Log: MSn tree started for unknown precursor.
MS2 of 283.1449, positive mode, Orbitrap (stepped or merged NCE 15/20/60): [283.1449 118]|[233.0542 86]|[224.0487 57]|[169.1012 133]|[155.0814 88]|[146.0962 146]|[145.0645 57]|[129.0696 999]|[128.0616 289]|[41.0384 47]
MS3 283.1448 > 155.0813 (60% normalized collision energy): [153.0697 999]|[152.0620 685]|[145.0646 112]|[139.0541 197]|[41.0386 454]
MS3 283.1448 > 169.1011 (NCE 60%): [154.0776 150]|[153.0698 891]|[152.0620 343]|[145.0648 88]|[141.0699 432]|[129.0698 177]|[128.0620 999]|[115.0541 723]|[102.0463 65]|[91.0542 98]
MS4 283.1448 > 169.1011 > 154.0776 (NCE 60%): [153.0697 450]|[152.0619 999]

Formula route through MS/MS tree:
C17H19N2O2+ -(C10H8)-> C7H11N2O2+
Question: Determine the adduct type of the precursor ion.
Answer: [M+H]+
Question: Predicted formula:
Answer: C17H18N2O2
Question: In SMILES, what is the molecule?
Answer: O=C(NC1C2Cc3ccccc3C21)C1CC(C2CC2)=NO1
